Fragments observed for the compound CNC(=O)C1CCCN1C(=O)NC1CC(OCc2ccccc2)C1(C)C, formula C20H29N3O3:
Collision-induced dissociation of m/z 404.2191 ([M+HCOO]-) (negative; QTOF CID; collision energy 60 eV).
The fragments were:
strong (>30%): 127.088
medium (5-30%): 97.039 99.056 125.072
weak (<5%): 77.039 107.047 125.035
